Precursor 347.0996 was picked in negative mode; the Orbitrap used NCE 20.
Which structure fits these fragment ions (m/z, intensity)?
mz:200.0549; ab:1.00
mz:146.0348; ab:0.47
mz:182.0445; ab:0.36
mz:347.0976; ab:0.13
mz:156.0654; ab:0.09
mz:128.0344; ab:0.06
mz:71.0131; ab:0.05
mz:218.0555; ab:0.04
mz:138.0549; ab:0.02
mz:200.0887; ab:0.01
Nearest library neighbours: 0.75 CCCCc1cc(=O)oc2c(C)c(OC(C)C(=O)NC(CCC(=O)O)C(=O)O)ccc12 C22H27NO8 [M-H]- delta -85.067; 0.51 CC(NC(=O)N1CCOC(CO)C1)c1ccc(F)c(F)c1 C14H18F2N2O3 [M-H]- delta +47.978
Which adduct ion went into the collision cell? [M-H]-
Which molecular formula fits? C15H16N4O6
Predicted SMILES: O=C(O)CCC(NC(=O)CCn1nnc2ccccc2c1=O)C(=O)O
